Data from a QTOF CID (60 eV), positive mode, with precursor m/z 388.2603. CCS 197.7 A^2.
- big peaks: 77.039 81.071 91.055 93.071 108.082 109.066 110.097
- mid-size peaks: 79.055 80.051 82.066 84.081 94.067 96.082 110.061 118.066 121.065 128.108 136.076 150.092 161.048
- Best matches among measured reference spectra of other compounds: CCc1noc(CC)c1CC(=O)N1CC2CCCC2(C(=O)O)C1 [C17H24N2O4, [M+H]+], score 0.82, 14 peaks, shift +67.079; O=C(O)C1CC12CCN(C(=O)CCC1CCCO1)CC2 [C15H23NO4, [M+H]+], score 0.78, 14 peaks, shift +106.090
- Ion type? [M+H]+
- Possible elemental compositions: C17H36F3N3OS (-0.2 ppm), C22H33N3O3 (+2.1 ppm), C19H35ClFN5 (-9.0 ppm); 30 CHNOPSFCl formulas within 10 ppm
- What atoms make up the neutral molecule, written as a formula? C22H33N3O3
- Write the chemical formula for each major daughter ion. 110.097 C7H12N+, 91.055 C7H7+, 77.039 C6H5+
- Name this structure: 7-hydroxy-N-[2-(2-methoxyphenyl)-2-(piperidin-1-yl)ethyl]-4-azaspiro[2.5]octane-4-carboxamide
- What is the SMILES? COc1ccccc1C(CNC(=O)N1CCC(O)CC12CC2)N1CCCCC1
